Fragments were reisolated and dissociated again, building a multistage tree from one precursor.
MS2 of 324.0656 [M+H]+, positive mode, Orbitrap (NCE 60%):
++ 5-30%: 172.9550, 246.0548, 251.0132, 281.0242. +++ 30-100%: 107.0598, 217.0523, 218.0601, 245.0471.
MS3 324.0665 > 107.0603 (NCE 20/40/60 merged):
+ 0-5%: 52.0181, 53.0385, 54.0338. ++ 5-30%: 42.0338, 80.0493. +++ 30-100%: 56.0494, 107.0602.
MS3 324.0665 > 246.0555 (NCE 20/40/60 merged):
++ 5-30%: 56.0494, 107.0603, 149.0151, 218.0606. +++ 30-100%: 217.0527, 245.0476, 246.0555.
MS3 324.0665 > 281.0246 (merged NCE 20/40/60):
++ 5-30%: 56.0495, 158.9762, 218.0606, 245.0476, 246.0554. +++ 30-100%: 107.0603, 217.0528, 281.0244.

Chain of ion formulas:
C15H16Cl2N3O+ -(C9H9Cl2NO)-> C6H7N2+
C15H16Cl2N3O+ -(C2H5N)-> C13H11Cl2N2O+
1. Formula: C15H15Cl2N3O
2. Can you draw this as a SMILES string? Cc1cnc(C(=CN(C)C)C(=O)c2ccc(Cl)cc2Cl)[nH]1
